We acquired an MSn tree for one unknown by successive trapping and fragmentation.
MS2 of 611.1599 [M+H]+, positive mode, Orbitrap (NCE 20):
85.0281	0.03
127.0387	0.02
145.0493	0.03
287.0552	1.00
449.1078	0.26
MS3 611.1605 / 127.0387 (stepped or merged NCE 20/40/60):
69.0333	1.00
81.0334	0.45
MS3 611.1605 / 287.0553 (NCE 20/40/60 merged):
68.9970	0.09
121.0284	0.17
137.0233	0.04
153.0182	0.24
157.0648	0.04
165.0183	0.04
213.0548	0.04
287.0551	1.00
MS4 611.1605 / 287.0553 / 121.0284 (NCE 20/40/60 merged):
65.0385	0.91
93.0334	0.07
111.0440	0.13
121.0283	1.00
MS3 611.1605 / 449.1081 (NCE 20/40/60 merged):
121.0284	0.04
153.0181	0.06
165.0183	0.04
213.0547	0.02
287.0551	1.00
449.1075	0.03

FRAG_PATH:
C27H31O16+, minus C21H24O13 gives C6H7O3+
C27H31O16+, minus C12H20O10 gives C15H11O6+
C27H31O16+, minus C6H10O5 gives C21H21O11+
Question: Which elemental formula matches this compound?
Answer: C27H30O16
Question: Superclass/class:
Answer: Phenylpropanoids and polyketides / Flavonoids
Question: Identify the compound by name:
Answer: Kaempferol 3,7-diglucoside
Question: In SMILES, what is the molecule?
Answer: C1(O)C(CO)OC(Oc2c(-c3ccc(O)cc3)oc3cc(OC4OC(CO)C(O)C(O)C4O)cc(O)c3c2=O)C(O)C1O
